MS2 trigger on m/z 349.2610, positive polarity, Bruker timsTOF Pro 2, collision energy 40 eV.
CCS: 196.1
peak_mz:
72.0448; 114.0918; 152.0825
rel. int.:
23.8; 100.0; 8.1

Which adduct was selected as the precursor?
[M+H]+
Monoisotopic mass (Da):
348.2525
Composition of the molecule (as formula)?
C19H32N4O2
functional_groups:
amide; pyrazole
Proposed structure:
CC(C)C1CCC(C(=O)Nc2ccn(CCCC(=O)N(C)C)n2)CC1
